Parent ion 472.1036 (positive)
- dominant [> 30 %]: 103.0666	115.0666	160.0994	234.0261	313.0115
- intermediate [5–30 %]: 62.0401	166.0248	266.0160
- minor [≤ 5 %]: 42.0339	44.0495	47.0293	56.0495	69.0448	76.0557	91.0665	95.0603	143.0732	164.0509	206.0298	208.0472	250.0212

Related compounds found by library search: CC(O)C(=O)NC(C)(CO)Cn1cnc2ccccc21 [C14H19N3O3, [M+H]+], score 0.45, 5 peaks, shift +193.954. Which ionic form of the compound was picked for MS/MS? [M+H]+. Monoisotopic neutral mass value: 471.0959. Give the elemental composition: C17H19F2N7O3S2. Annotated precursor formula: C17H20F2N7O3S2+. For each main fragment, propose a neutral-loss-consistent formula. 313.0115 C12H10FN2O3S2+; 160.0994 C5H11FN5+; 56.0495 C3H6N+. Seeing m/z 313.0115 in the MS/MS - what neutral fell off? C5H10FN5. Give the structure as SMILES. n1nc(CCNC(=O)Nc2nc(C)c(-c3ccc(S(C)(=O)=O)c(F)c3)s2)nn1CCF. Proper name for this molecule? NVP-QAV-572. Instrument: Orbitrap ID-X. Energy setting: NCE 60.
